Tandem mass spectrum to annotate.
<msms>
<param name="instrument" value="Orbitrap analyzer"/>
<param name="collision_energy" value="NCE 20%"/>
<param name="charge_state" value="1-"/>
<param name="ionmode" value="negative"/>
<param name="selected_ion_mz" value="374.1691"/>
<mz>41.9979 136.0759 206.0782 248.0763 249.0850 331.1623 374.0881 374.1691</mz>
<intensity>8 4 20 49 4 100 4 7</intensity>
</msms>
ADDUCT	[M-H]-
NEUTRAL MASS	375.1770
PRECURSOR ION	C17H23F3N3O3-
FRAGMENTS	331.1623 C16H22F3N2O2-, 136.0759 C8H10NO-, 41.9979 CNO-
NEUTRAL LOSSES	CHNO (isocyanic acid) to 331.1623
DIAGNOSTIC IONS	41.9979 = cyanate
FORMULA	C17H24F3N3O3
RDBE	6
CLASS	Organic acids and derivatives > Carboxylic acids and derivatives > Amino acids, peptides, and analogues
GROUPS	amide, imide, urea, trifluoromethyl
SMILES	O=C(NC1(C(F)(F)F)NC(=O)N(C2CCCCC2)C1=O)C1CCCCC1
